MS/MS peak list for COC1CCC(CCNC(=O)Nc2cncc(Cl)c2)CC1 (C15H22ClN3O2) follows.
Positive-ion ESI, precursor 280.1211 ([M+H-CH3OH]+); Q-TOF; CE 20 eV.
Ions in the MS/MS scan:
[[109.0770, 9] <C6H9N2+>; [129.0209, 100] <C5H6ClN2+>; [155.0007, 51] <C6H4ClN2O+>; [172.0273, 57] <C6H7ClN3O+>]
